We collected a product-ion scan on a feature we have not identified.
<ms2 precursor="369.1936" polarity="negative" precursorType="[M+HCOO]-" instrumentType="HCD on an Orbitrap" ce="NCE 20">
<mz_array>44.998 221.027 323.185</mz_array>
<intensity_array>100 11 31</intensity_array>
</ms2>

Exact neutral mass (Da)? 324.1950. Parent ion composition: C20H25N4O3-. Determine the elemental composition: C19H24N4O. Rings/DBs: 10. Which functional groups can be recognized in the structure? amide; benzene ring; pyrazole. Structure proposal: Cc1nn(-c2ccccc2)c(C)c1C=NNC(=O)C1CCCCC1. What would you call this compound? N'-[(3,5-dimethyl-1-phenyl-1H-pyrazol-4-yl)methylene]cyclohexanecarbohydrazide.
